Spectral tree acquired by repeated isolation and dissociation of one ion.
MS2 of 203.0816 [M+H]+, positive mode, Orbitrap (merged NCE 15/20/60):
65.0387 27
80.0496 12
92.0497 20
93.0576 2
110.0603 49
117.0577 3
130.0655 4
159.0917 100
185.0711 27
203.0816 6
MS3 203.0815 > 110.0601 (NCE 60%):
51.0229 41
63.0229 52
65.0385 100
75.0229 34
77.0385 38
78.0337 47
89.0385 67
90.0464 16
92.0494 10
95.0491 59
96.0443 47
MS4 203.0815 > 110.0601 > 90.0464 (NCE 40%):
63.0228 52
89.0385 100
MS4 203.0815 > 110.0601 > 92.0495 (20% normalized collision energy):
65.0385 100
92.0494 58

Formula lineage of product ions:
C11H11N2O2+ -(C5H3NO)-> C6H8NO+ -(H2O)-> C6H6N+
{"formula": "C11H10N2O2", "smiles": "O=C(O)c1cccn1Cc1ccccn1", "name": "1-(pyridin-2-ylmethyl)-1H-pyrrole-2-carboxylic acid"}
